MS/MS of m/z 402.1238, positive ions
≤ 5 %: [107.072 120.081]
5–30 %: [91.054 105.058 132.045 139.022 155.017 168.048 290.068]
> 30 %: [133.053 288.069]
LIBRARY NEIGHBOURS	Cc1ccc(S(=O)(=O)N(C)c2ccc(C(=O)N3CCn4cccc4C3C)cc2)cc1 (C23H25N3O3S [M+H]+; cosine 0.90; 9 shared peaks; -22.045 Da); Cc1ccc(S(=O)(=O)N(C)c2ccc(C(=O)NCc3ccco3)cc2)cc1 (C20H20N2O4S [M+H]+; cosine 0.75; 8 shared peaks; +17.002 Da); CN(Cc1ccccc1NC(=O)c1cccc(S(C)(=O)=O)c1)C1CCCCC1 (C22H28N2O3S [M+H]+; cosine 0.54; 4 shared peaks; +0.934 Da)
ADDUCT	[M+H]+
NEUTRAL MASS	401.1158
FORMULA	C18H19N5O4S
SMILES	Cc1ccc(S(=O)(=O)N(C)c2ccc(C(=O)NCc3n[nH]c(=O)[nH]3)cc2)cc1
INSTRUMENT	Bruker timsTOF Pro 2
COLLISION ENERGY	40 eV
CCS	188.6
